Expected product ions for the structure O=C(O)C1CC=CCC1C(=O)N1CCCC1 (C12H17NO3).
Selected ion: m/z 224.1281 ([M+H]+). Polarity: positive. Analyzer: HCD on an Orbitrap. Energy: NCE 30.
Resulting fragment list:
55.0542=3
72.0807=6
79.0542=2
98.0600=49
152.0708=8
178.1229=6
206.1178=100
